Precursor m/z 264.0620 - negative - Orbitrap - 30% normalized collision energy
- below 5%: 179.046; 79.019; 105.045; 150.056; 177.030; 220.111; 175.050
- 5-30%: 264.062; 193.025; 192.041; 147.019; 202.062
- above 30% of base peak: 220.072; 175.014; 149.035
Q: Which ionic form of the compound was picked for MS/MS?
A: [M-H]-
Q: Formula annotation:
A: C11H11N3O5
Q: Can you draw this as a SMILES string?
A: Cc1oc2nc[nH]c(=O)c2c1C(=O)NC(C)C(=O)O
